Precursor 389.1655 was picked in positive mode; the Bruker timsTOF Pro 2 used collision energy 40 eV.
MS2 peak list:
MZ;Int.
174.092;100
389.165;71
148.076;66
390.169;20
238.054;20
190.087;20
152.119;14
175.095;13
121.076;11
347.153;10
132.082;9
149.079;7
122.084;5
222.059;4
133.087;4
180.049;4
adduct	[M+H]+
neutral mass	388.1569
candidate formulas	C24H21FN2O2 (-1.2 ppm), C16H23ClF2N6O (-2.0 ppm), C19H24N4O3S (+3.4 ppm), C13H24ClF3N6O2 (-4.9 ppm); 110 CHNOPSFCl formulas within 10 ppm
formula	C19H24N4O3S
smiles	CC(=O)N1c2ccc(S(=O)(=O)NCC3CCn4ccnc4C3)cc2CC1C
